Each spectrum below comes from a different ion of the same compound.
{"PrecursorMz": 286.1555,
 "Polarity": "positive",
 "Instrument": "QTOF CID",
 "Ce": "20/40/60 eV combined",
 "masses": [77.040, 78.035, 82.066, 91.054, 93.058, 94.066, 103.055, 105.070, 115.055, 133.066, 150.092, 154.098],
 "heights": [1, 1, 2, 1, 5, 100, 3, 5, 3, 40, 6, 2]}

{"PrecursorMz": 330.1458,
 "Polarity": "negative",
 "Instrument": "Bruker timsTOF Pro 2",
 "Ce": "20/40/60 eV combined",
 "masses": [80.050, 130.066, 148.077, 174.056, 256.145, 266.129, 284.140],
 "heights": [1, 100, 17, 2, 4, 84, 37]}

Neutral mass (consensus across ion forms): 285.1482 from 286.1555 as [M+H]+, 285.1476 from 330.1458 as [M+HCOO]-
formula	C16H19N3O2
fragments	from the [M+HCOO]- precursor, 284.140 C16H18N3O2-; 266.129 C16H16N3O-; 256.145 C15H18N3O-; 148.077 C9H10NO-; 130.066 C9H8N-
smiles	c1(CNC(=O)NC2c3ccccc3CC2O)cccn1C
name	1-[(1R,2S)-2-hydroxy-2,3-dihydro-1H-inden-1-yl]-3-[(1-methyl-1H-pyrrol-2-yl)methyl]urea
